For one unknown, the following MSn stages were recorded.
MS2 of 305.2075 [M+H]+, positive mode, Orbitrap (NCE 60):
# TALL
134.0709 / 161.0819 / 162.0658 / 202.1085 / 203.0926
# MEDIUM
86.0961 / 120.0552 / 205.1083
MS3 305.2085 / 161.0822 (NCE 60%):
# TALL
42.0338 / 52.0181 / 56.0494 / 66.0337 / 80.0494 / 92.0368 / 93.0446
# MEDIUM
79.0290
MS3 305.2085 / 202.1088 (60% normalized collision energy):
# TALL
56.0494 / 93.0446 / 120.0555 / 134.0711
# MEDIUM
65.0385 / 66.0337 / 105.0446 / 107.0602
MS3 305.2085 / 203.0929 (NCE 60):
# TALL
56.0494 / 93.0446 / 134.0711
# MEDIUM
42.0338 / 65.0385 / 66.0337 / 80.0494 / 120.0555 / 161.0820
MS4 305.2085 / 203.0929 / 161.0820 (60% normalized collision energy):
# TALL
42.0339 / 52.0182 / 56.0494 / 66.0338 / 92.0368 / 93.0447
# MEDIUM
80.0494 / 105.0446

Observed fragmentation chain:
C15H25N6O+, minus C7H16N2O gives C8H9N4+
C15H25N6O+, minus C5H13NO gives C10H12N5+
C15H25N6O+, minus C5H14N2 gives C10H11N4O+, minus C2H2O gives C8H9N4+
{"formula": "C15H24N6O", "smiles": "Cc1nn(C)c(-n2ccnc2C)c1C(=O)NC(C)CN(C)C"}
